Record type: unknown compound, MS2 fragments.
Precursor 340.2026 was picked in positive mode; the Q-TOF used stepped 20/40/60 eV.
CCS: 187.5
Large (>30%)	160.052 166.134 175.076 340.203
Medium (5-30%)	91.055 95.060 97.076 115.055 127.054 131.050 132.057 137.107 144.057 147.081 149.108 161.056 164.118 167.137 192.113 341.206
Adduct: [M+H]+
Formula: C20H25N3O2
Smiles: C1(c2cc(C)[nH]n2)CCCN(C(=O)C2CC2c2ccccc2OC)C1
